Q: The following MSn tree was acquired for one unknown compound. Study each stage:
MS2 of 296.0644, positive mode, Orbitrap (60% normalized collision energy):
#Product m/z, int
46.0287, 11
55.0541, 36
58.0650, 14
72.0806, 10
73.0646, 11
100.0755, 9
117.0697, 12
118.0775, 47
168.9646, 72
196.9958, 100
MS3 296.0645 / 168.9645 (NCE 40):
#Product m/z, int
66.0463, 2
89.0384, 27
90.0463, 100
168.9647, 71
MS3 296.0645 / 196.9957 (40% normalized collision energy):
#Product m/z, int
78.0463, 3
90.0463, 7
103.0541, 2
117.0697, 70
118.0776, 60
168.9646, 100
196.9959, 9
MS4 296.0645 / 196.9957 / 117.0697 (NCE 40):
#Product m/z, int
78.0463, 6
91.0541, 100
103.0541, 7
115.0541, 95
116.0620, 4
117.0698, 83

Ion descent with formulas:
C14H19BrNO+, minus C5H9NO gives C9H10Br+, minus BrH gives C9H9+
Q: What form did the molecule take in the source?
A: [M+H]+
Q: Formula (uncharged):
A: C14H18BrNO
Q: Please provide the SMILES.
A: CC1(C)COC(C(C)(C)c2ccc(Br)cc2)=N1
